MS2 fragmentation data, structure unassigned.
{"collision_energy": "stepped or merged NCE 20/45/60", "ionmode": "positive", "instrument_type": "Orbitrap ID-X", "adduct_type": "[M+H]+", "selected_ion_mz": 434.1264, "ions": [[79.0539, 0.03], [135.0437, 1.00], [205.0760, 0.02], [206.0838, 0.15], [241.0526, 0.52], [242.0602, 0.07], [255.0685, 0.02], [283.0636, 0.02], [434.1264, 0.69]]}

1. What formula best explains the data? C24H20ClN3O3
2. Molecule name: N-[(2H-1,3-BENZODIOXOL-5-YL)METHYL]-3-[2-(4-CHLOROPHENYL)IMIDAZO[1,2-A]PYRIDIN-3-YL]PROPANAMIDE
3. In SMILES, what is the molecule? N(Cc1ccc2c(c1)OCO2)C(=O)CCc1c(-c2ccc(Cl)cc2)nc2ccccn12
